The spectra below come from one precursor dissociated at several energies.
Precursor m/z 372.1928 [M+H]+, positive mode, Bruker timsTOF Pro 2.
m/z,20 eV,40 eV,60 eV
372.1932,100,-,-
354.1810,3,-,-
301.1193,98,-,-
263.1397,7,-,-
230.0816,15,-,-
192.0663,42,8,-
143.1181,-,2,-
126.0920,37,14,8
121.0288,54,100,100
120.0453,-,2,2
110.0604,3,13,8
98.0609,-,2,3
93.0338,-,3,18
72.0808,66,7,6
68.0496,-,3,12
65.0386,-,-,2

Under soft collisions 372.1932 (C20H26N3O4+) leads; under hard collisions 121.0288 (C7H5O2+) leads.
Question: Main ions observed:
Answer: 301.1193 C16H17N2O4+; 230.0816 C13H12NO3+; 192.0663 C10H10NO3+; 126.0920 C7H12NO+; 121.0288 C7H5O2+; 110.0604 C6H8NO+; 93.0338 C6H5O+; 72.0808 C4H10N+
Question: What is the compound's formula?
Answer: C20H25N3O4
Question: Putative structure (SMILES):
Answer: Cc1noc(C)c1COc1ccc(C(=O)NCCC(=O)N2CCCC2)cc1
